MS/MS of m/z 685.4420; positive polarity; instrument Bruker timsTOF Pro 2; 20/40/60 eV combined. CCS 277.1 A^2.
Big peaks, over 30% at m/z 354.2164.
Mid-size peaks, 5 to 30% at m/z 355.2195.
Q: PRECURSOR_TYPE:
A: [2M+Na]+
Q: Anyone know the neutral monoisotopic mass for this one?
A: 331.2260
Q: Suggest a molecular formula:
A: C19H29N3O2
